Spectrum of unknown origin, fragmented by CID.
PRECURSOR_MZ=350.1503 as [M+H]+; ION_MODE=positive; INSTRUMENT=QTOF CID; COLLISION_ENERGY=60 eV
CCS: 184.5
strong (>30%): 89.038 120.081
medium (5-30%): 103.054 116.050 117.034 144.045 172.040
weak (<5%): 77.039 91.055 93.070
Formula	C20H19N3O3
Smiles	CC(=O)NCC(NC(=O)c1c[nH]c(=O)c2ccccc12)c1ccccc1
Name	N-{2-[(1-oxo-1,2-dihydroisoquinolin-4-yl)formamido]-2-phenylethyl}acetamide
